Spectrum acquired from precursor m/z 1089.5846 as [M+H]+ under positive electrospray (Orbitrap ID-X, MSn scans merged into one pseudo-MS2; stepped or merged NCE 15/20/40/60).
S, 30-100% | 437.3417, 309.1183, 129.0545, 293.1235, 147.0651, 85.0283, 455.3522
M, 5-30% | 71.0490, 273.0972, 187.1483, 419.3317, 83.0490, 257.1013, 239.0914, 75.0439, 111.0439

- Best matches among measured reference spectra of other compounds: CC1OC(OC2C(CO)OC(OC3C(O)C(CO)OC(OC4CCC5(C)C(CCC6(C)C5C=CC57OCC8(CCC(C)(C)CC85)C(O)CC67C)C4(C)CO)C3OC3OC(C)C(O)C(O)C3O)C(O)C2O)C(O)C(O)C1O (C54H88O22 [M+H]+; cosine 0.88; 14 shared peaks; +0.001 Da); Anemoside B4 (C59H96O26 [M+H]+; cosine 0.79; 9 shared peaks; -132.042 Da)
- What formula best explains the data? C54H88O22
- Determine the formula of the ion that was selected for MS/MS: C54H89O22+
- What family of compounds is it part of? Terpene glycosides
- What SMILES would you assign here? CC1OC(OC2C(OC3CCC4(C)C(CCC5(C)C4C=CC46OCC7(CCC(C)(C)CC74)C(OC4OC(C)C(O)C(O)C4O)CC56C)C3(C)CO)OC(CO)C(O)C2OC2OC(CO)C(O)C(O)C2O)C(O)C(O)C1O
